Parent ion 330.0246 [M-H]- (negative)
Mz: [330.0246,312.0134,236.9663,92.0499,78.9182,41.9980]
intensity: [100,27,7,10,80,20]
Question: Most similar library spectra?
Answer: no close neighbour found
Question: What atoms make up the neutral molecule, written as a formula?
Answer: C15H14BrN3O
Question: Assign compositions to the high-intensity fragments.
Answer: 312.0134 C15H11BrN3-, 78.9182 Br-, 41.9980 CNO-
Question: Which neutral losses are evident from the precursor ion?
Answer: H2O (water) to 312.0134
Question: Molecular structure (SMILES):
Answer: CC(=NNC(=O)c1ccc(C)nc1)c1ccc(Br)cc1
Question: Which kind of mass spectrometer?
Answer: Orbitrap ID-X
Question: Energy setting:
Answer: NCE 20/45/60 merged
